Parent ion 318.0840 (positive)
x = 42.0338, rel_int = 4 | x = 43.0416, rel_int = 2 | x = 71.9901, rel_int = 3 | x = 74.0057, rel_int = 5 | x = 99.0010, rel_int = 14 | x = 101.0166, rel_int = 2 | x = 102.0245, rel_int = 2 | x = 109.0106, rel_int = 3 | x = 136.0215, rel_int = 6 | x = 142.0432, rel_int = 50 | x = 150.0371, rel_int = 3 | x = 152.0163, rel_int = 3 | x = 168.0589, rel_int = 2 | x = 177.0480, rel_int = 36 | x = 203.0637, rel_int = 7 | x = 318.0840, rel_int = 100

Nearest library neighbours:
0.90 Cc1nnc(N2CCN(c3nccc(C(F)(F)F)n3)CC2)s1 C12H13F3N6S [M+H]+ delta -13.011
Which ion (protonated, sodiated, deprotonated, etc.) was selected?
[M+H]+
Monoisotopic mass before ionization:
317.0769
What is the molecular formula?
C14H15N5S2
What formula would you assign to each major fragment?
203.0637 C11H11N2S+, 177.0480 C9H9N2S+, 142.0432 C5H8N3S+, 136.0215 C7H6NS+, 99.0010 C3H3N2S+
Best-matching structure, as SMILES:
Cc1nnc(N2CCN(c3nsc4ccccc34)CC2)s1
Instrument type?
Orbitrap ID-X
CE:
merged NCE 20/45/60
